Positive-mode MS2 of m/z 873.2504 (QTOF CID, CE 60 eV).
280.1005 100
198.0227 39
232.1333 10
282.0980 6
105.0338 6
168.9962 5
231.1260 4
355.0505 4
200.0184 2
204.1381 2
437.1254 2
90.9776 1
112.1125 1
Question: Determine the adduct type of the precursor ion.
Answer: [2M+H]+
Question: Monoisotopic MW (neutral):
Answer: 436.1224
Question: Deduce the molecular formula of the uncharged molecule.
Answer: C21H25ClN2O4S
Question: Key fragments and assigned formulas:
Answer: 280.1005 C14H18NO3S+, 198.0227 C8H8NO3S+, 168.9962 C7H5O3S+, 105.0338 C7H5O+
Question: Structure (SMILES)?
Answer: COc1ccc(Cl)cc1NC(=O)c1cccc(S(=O)(=O)N(C)C2CCCCC2)c1
